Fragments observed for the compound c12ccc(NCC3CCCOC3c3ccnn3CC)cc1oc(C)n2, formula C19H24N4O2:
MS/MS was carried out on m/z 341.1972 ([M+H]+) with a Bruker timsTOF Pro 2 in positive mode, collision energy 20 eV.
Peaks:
109.077 12
149.108 2
150.115 4
161.072 4
175.124 3
181.134 5
193.134 73
231.113 2
232.121 6
341.198 100
CCS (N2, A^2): 185.4
